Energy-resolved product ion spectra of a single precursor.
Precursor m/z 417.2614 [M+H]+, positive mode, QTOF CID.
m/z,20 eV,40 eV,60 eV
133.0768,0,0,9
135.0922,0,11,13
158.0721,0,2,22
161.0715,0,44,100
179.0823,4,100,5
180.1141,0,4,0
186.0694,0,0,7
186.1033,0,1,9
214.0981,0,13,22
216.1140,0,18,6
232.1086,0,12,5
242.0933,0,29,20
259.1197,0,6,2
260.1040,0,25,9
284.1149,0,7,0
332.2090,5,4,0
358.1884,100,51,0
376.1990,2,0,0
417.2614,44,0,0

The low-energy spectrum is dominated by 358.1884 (C18H24N5O3+), the high-energy spectrum by 161.0715 (C9H9N2O+).
1. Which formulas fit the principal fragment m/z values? 358.1884 C18H24N5O3+, 242.0933 C13H12N3O2+, 232.1086 C12H14N3O2+, 216.1140 C12H14N3O+, 214.0981 C12H12N3O+, 179.0823 C9H11N2O2+, 161.0715 C9H9N2O+, 158.0721 C9H8N3+
2. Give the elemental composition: C21H32N6O3
3. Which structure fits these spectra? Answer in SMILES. CC(C)NC(=O)c1cnn2c1CC(CNC(=O)CCc1nc(C(C)(C)C)no1)CC2
